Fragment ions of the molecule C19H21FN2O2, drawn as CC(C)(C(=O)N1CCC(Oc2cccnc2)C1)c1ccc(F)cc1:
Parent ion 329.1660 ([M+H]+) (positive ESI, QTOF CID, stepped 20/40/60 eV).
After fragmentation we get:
**tall** 329.1669 / 137.0769 / 109.0456 / 96.0449
**medium** 234.1296
**short** 110.0974
CCS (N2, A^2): 174.1
